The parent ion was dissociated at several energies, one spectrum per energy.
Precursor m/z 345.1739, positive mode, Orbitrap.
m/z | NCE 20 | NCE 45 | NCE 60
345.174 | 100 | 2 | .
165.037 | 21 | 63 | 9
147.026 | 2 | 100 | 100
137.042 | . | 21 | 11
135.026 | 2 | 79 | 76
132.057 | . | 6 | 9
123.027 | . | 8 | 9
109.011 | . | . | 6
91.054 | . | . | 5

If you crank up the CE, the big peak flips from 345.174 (C18H25N4OS+) to 147.026 (C9H7S+).
By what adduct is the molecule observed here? [M+H]+. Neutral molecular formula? C18H24N4OS. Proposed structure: CCSc1ccccc1C(=O)N1CCN(c2nccn2CC)CC1.
